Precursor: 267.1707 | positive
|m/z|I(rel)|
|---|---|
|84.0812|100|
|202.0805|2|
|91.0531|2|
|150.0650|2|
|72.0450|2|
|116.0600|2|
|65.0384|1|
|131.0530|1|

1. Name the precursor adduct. [M+H-H2O]+
2. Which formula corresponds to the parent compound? C14H24N2O4
3. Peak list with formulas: 84.0812 C5H10N+
4. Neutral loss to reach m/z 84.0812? C9H13NO3
5. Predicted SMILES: CC(C)(C)C(=O)NCCC(=O)N1CCCCC1C(=O)O
6. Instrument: Bruker timsTOF Pro 2
7. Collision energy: 60 eV
8. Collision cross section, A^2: 158.8
